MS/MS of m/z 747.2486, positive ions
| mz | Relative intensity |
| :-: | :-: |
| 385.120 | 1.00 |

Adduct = [2M+Na]+
Formula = C18H22N2O4S
Instrument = Bruker timsTOF Pro 2
Collision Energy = 20 eV
Ccs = 270.5
